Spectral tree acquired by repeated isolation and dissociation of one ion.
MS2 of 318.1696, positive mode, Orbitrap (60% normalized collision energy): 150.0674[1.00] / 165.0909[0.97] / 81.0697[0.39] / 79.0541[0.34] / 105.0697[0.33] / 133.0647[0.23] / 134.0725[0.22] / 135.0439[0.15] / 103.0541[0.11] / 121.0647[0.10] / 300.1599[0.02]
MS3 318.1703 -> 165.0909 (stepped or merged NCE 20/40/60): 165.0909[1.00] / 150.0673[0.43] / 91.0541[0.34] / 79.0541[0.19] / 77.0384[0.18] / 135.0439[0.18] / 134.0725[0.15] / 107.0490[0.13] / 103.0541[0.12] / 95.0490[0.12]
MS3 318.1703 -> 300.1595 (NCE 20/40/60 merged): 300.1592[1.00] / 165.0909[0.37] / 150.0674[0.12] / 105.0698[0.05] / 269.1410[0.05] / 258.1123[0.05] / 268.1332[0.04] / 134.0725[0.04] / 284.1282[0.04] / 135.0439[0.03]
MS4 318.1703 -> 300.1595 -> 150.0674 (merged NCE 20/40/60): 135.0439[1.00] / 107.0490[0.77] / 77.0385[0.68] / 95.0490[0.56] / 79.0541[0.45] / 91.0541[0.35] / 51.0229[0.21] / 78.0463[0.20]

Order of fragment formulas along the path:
C18H24NO4+ -(C8H11NO2)-> C10H13O2+
C18H24NO4+ -(H2O)-> C18H22NO3+ -(C9H12NO)-> C9H10O2+
Question: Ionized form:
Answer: [M+H]+
Question: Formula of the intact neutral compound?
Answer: C18H23NO4
Question: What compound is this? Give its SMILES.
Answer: COc1ccc(CCN2C(=O)C3=C(CCCC3)C2O)cc1OC
